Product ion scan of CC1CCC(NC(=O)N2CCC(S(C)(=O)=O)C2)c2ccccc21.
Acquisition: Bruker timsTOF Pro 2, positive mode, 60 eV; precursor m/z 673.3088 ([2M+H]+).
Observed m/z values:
145.1018 ... 100
150.0590 ... 17
176.0373 ... 63
193.0639 ... 26
193.0872 ... 5
207.0777 ... 8
